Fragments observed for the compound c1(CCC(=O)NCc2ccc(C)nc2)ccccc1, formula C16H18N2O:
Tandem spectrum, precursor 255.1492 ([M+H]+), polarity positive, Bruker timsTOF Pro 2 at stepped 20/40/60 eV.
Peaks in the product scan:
up to 5% | 145.0768; 134.0606
5 to 30% | 121.0769; 94.0659; 77.0389; 91.0549; 123.0925; 105.0707; 79.0545
over 30% | 255.1501; 106.0660
